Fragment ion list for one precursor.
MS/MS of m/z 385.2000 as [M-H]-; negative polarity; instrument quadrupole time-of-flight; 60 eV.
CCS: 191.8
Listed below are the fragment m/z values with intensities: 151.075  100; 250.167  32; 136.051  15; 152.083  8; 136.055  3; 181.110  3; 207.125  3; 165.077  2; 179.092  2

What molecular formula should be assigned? C19H26N6O3. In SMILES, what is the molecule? Cc1ccnc(O)c1C(=O)N1CCC(N(C)Cc2cc(=O)[nH]c(N(C)C)n2)C1.
